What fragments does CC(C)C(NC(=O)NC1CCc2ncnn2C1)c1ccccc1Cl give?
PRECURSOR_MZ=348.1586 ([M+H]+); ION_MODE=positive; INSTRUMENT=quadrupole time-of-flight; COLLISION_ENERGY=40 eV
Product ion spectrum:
+++ >30% at m/z 125.015 165.078.
++ 5-30% at m/z 122.072 139.031 139.099 182.104.
+ <5% at m/z 96.056.
